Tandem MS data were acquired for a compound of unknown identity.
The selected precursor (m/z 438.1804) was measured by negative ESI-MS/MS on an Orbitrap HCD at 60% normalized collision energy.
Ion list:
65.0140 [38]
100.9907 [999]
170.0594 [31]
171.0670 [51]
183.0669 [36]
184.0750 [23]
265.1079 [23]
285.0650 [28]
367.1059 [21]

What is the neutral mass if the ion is [M-H]-? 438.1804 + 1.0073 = 439.1877 Da.
Mass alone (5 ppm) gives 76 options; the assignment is C22H26ClN7O, error -2.4 ppm, RDBE 13.
The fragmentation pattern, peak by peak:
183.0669 C10H7N4-, loss of C12H18ClN3O
171.0670 C9H7N4-, loss of C13H18ClN3O
170.0594 C9H6N4-, loss of C13H19ClN3O
100.9907 C3H2ClN2-, loss of C19H23N5O
65.0140 C3HN2-, loss of C19H24ClN5O
Cleavage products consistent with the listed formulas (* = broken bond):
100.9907 *n1cc(Cl)cn1
65.0140 *c1cnn(*)c1
Pretty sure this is O=C(C1CCCN(c2ccc3[nH]c(C4(n5cc(Cl)cn5)CC4)nc3n2)C1)N1CCCC1 - formula checks out as C22H26ClN7O.
